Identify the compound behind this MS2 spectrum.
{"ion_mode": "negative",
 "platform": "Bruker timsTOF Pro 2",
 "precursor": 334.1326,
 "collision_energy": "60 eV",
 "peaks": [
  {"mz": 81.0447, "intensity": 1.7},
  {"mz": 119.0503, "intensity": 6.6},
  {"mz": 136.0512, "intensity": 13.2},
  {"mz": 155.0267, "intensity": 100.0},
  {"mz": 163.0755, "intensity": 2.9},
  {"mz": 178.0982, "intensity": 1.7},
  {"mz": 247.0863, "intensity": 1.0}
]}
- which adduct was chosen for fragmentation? [M-H]-
- So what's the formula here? C17H22ClN3O2
- Compound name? 2-(4-chloro-3,5-dimethylphenoxy)-N-(1,3,5-trimethyl-1H-pyrazol-4-yl)propanamide
- Structure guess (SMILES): Cc1cc(OC(C)C(=O)Nc2c(C)nn(C)c2C)cc(C)c1Cl
